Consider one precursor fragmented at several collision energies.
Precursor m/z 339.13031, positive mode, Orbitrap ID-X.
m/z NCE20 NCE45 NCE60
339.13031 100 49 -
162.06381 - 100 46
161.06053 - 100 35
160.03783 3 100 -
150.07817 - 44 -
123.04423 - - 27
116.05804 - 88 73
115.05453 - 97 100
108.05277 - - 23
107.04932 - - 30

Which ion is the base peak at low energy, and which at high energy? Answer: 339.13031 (C17H20N2NaO4+) and 115.05453 (C9H7+), respectively.
Adduct	[M+Na]+
Fragments	161.06053 C10H9O2+; 150.07817 C8H10N2O+; 123.04423 C7H7O2+; 115.05453 C9H7+; 107.04932 C7H7O+
Formula	C17H20N2O4
Smiles	Cc1ccccc1OCC(=O)NCCCNC(=O)c1ccco1
Name	N-(3-{[2-(2-methylphenoxy)acetyl]amino}propyl)-2-furamide
